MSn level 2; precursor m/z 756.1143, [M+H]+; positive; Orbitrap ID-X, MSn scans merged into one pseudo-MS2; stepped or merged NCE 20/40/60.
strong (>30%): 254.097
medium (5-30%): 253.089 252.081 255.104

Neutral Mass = 755.1066
Precursor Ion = C37H30N3O9S3+
Formula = C37H29N3O9S3
Rdbe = 25
Class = Benzenoids > Benzene and substituted derivatives > Diphenylmethanes
Groups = aniline nitrogen; sulfonic acid; benzene ring
Name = methyl blue free acid
Smiles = O=S(=O)(O)c1ccc(N=C2C=CC(=C(c3ccc(Nc4ccc(S(=O)(=O)O)cc4)cc3)c3ccc(Nc4ccc(S(=O)(=O)O)cc4)cc3)C=C2)cc1
